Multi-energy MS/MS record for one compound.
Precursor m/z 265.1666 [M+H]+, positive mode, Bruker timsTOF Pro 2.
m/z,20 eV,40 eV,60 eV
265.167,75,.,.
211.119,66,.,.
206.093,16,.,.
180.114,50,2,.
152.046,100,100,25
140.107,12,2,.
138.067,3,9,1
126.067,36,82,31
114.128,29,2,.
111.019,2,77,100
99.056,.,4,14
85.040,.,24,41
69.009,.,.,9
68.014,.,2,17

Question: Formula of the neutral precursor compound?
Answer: C13H20N4O2
Question: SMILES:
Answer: CCCN(CC1CC1)C(=O)Nc1cc(OC)ncn1
